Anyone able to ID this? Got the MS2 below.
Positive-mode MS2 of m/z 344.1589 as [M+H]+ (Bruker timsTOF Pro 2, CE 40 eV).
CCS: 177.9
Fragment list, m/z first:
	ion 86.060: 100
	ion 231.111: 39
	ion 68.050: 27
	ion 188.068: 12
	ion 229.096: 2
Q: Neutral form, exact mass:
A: 343.1508
Q: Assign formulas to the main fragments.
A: 231.111 C11H14F3N2+; 188.068 C9H9F3N+; 86.060 C4H8NO+; 68.050 C4H6N+
Q: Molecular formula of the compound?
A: C16H20F3N3O2
Q: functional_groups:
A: amide, alcohol, secondary amine, aniline nitrogen, benzene ring, piperazine, pyrrolidine
Q: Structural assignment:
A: FC(F)(F)c1cccc(N2CCN(C(=O)C3CC(O)CN3)CC2)c1
Q: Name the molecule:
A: 5-{4-[3-(trifluoromethyl)phenyl]piperazine-1-carbonyl}pyrrolidin-3-ol
